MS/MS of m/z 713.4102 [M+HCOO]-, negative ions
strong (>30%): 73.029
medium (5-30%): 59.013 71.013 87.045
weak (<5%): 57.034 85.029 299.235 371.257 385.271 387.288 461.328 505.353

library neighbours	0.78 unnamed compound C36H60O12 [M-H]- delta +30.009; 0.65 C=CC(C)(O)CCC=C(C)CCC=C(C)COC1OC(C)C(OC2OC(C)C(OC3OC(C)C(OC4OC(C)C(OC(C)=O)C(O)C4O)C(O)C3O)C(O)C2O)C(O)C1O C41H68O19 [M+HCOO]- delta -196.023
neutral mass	668.4136
formula	C36H60O11
fragments	371.257 C24H35O3-; 87.045 C4H7O2-; 73.029 C3H5O2-; 71.013 C3H3O2-; 59.013 C2H3O2-
diagnostic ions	59.013 = acetate or sugar cross-ring ion
smiles	C12(C)CCC34CC35C(O)CC(O)C(C)(C(=O)OC3OC(CO)C(O)C(O)C3O)C5CCC4C1(C)CCC2C(C)CCC(O)C(C)(C)O
instrument	Orbitrap ID-X
collision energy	60% (normalized)
